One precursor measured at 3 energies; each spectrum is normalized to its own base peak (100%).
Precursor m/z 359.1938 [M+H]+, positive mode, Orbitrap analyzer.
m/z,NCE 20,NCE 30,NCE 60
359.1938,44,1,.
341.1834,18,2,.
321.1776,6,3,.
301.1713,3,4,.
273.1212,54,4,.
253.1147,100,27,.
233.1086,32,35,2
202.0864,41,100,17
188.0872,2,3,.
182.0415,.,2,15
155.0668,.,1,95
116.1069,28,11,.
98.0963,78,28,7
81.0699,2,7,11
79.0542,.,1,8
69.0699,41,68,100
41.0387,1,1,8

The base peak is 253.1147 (C13H15F2N2O+) when the collision energy is low and 69.0699 (C5H9+) when it is high.
Can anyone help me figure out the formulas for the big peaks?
341.1834 C18H24F3N2O+; 273.1212 C13H16F3N2O+; 253.1147 C13H15F2N2O+; 233.1086 C13H14FN2O+; 155.0668 C9H9F2+; 116.1069 C6H14NO+; 98.0963 C6H12N+; 81.0699 C6H9+
Based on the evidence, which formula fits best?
C18H25F3N2O2
Predicted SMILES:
CC(CCNC(=O)N1CC(C(C)(C)O)C1)c1cccc(C(F)(F)F)c1
